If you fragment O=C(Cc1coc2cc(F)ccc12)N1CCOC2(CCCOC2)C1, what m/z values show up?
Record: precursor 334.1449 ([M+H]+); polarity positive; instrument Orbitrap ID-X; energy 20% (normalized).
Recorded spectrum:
strong (>30%): 97.065 [C6H9O+]
medium (5-30%): 250.087 [C13H13FNO3+] 334.145 [C18H21FNO4+]
weak (<5%): 74.060 [C3H8NO+] 158.117 [C8H16NO2+]
